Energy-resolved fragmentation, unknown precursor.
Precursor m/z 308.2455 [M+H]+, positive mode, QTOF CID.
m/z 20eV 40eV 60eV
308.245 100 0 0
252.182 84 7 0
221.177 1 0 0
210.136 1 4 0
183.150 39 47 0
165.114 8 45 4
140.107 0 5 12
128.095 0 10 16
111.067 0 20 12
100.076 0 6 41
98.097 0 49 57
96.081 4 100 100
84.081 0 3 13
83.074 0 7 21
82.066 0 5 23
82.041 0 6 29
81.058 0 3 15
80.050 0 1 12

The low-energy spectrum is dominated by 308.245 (C16H30N5O+), the high-energy spectrum by 96.081 (C6H10N+).
Annotate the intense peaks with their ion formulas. 252.182 C12H22N5O+; 183.150 C10H19N2O+; 165.114 C8H13N4+; 140.107 C8H14NO+; 111.067 C4H7N4+; 100.076 C5H10NO+; 98.097 C6H12N+; 96.081 C6H10N+. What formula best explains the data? C16H29N5O. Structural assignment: CC1CN(Cc2ncnn2C(C)(C)C)CC1N1CCOCC1.
